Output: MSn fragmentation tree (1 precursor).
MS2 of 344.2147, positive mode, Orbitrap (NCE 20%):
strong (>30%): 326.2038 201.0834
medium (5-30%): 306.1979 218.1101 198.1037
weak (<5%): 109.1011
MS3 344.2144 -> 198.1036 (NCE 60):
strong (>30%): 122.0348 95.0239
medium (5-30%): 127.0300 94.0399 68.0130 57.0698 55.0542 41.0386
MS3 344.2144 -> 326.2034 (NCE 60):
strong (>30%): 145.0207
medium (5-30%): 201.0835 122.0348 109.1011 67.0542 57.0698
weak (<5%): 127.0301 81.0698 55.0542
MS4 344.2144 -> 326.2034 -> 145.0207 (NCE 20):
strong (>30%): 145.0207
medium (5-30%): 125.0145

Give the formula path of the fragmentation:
C17H28F2N3O2+ -(C8H15FO)-> C9H13FN3O+
C17H28F2N3O2+ -(H2O)-> C17H26F2N3O+ -(C12H23N)-> C5H3F2N2O+
Question: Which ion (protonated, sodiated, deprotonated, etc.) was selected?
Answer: [M+H]+
Question: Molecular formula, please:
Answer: C17H27F2N3O2
Question: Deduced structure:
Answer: CC(C)Cn1ncc(C(=O)NCC2(O)CCCCCC2)c1C(F)F
